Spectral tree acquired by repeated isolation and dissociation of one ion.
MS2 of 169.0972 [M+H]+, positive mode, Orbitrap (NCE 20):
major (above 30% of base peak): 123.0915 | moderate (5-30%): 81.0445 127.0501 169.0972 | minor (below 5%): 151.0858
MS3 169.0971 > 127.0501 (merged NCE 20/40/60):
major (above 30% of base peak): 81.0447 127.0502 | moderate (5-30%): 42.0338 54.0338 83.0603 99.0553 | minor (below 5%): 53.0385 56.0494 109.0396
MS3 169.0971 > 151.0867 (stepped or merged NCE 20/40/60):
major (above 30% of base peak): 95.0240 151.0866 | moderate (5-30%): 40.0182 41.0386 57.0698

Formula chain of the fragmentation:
C8H13N2O2+ -(C3H6)-> C5H7N2O2+
C8H13N2O2+ -(H2O)-> C8H11N2O+
1. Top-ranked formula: C8H12N2O2
2. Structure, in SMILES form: C(=O)(O)Cc1ccn(C(C)C)n1
